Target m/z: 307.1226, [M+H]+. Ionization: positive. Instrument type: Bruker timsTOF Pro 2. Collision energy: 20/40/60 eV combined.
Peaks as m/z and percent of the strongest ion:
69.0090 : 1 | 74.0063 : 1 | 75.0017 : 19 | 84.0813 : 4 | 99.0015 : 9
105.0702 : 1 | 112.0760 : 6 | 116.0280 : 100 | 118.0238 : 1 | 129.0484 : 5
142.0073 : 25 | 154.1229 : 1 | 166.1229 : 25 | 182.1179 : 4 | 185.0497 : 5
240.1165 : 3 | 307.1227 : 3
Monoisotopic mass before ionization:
306.1150
What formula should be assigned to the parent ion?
C14H19N4O2S+
Propose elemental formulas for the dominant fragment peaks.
185.0497 C6H9N4OS+; 166.1229 C10H16NO+; 142.0073 C4H4N3OS+; 116.0280 C3H6N3S+; 99.0015 C3H3N2S+
Label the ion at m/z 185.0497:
C6H9N4OS+
Identify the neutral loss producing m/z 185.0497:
C8H10O
Based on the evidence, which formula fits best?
C14H18N4O2S
Double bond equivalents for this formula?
8
Which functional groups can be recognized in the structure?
urea, benzene ring
Compound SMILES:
Cc1nnc(NC(=O)NCCOc2c(C)cccc2C)s1
Known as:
1-[2-(2,6-dimethylphenoxy)ethyl]-3-(5-methyl-1,3,4-thiadiazol-2-yl)urea
